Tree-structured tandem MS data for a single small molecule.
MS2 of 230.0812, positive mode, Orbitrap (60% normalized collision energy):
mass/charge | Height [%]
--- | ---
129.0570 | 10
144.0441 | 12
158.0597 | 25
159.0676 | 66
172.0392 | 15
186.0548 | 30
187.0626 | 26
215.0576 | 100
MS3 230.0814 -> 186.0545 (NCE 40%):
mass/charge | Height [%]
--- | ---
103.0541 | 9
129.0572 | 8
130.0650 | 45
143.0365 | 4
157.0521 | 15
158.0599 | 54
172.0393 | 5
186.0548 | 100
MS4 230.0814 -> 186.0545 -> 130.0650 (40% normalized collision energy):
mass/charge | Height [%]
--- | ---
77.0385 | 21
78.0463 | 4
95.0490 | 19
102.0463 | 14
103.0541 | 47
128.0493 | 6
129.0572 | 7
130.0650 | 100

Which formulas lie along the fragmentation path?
C13H12NO3+ -(C2H4O)-> C11H8NO2+ -(C2O2)-> C9H8N+
Adduct	[M+H]+
Formula	C13H11NO3
Class	Organoheterocyclic compounds / Quinolines and derivatives
Name	Evolitrine
Smiles	COc1ccc2c(OC)c3ccoc3nc2c1
